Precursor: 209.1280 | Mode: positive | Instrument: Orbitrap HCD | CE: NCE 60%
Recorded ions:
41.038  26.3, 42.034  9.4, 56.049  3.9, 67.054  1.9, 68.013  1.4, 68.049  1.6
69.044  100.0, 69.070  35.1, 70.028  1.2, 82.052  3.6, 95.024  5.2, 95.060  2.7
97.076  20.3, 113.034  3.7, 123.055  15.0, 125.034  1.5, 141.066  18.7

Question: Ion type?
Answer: [M+H]+
Question: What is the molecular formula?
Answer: C11H16N2O2
Question: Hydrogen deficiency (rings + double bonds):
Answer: 5
Question: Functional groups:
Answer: carboxylic acid; pyrazole
Question: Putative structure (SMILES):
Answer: CCc1c(C(=O)O)cnn1C1CCCC1
Question: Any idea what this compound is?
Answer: 1-cyclopentyl-5-ethyl-1H-pyrazole-4-carboxylic acid
